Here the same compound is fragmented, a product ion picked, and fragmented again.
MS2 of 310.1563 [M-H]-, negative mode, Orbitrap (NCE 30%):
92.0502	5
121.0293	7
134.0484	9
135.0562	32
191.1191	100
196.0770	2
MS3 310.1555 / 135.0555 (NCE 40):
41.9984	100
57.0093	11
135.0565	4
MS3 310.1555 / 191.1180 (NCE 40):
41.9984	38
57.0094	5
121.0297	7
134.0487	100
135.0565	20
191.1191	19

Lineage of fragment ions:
C18H20N3O2-, minus C11H13NO gives C7H7N2O-
C18H20N3O2-, minus C7H5NO gives C11H15N2O-
1. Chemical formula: C18H21N3O2
2. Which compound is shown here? 2-benzoyl-2-tert-butyl-N-phenylhydrazinecarboxamide
3. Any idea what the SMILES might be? CC(C)(C)N(NC(=O)Nc1ccccc1)C(=O)c1ccccc1
